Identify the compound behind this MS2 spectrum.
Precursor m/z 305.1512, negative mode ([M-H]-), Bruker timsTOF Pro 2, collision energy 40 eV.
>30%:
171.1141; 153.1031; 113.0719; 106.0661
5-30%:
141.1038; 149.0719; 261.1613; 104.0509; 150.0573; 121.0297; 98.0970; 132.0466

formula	C16H22N2O4
groups	carboxylic acid, urea, benzene ring
smiles	CCC1CC(NC(=O)NCc2ccc(C(=O)O)cc2)CCO1
